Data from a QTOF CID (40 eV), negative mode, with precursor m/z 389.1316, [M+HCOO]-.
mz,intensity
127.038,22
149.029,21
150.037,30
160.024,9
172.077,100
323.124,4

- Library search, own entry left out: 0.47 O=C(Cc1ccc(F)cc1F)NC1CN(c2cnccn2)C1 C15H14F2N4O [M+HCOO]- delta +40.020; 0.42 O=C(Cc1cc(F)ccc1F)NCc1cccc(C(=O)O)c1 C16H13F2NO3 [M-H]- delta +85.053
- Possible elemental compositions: C19H18F2N2O2 (-0.7 ppm), C20H22FO2P (-2.2 ppm), C12H23F2N2O5P (+6.2 ppm); 71 CHNOPSFCl formulas within 10 ppm
- What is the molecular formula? C19H18F2N2O2
- Assigned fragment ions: 172.077 C11H10NO-; 127.038 C7H5F2-
- Propose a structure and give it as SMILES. CC(NC(=O)Cc1c(F)cccc1F)c1ccc2c(c1)CCC(=O)N2
